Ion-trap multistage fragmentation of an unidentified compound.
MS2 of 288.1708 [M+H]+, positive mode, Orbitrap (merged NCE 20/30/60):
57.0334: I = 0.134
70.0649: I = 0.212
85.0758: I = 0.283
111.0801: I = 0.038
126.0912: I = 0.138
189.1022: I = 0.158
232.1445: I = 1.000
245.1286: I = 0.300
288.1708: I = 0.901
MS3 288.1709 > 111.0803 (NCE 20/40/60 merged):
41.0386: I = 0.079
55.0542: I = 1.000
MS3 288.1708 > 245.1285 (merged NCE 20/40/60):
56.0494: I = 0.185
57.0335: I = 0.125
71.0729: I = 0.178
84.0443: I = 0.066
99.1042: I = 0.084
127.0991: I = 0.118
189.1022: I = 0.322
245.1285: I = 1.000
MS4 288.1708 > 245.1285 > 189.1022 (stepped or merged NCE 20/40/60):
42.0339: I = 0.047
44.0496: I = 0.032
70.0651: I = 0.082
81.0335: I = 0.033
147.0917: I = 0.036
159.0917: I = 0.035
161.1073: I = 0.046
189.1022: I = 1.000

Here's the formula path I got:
C16H22N3O2+ -(C9H11N3O)-> C7H11O+
C16H22N3O2+ -(C2H5N)-> C14H17N2O2+ -(C3H4O)-> C11H13N2O+
What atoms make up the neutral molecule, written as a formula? C16H21N3O2. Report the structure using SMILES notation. CCC(=O)N1CCN(CCOc2ccccc2C#N)CC1.
